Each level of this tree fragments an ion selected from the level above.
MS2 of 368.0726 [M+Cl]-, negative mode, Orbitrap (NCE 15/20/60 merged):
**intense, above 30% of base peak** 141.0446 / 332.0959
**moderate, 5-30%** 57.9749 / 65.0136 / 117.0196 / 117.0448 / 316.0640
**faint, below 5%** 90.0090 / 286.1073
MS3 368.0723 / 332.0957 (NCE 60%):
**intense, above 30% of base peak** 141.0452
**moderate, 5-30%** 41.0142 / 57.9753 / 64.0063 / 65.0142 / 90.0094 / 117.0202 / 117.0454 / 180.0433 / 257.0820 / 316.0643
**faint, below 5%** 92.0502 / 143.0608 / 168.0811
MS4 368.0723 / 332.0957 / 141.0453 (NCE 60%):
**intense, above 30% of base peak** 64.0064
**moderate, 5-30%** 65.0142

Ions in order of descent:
C18H15ClN5S-, minus ClH gives C18H14N5S-
1. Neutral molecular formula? C18H15N5S
2. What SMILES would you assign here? CSc1nc(Nc2ccccc2)c2cnn(-c3ccccc3)c2n1
3. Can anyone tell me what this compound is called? 6-(methylsulfanyl)-N,1-diphenyl-1H-pyrazolo[3,4-d]pyrimidin-4-amine
